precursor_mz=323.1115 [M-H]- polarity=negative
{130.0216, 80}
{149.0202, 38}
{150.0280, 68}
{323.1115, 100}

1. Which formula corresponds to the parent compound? C15H15F3N4O
2. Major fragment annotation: 150.0280 C4H3F3N3-; 130.0216 C4H2F2N3-
3. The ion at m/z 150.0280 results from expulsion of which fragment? C11H11NO
4. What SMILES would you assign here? Nc1cn(Cc2ccc(C(=O)NC3CC3)cc2)nc1C(F)(F)F
5. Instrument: Orbitrap ID-X
6. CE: stepped or merged NCE 20/30/60
